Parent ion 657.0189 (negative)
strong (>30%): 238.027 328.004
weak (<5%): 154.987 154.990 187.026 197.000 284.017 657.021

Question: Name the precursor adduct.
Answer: [2M-H]-
Question: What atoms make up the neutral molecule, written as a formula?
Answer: C13H12ClNO5S
Question: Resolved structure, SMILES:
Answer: O=C(NC1(C(=O)O)CCSC1)c1cc(Cl)c2c(c1)OCO2
Question: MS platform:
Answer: Bruker timsTOF Pro 2
Question: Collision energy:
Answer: stepped 20/40/60 eV
Question: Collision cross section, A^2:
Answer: 238.5
